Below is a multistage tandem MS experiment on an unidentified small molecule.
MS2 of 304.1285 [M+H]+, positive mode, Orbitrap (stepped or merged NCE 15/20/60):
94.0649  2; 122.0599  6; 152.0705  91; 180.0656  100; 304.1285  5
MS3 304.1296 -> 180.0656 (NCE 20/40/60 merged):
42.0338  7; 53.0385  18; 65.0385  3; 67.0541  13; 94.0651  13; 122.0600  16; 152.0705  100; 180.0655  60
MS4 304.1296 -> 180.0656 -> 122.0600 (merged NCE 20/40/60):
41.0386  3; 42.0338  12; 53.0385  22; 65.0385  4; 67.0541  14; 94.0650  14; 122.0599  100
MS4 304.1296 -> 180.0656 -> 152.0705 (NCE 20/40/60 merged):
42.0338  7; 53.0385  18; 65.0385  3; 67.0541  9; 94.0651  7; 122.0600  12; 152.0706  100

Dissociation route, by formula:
C15H18N3O4+ -(C6H8N2O)-> C9H10NO3+ -(C2H2O2)-> C7H8NO+
C15H18N3O4+ -(C6H8N2O)-> C9H10NO3+ -(CO)-> C8H10NO2+
Q: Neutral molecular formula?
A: C15H17N3O4
Q: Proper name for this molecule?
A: 2-(5-methoxy-2-methyl-4-oxopyridin-1(4H)-yl)-N-(6-methoxypyridin-3-yl)acetamide
Q: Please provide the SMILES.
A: COc1ccc(NC(=O)Cn2cc(OC)c(=O)cc2C)cn1
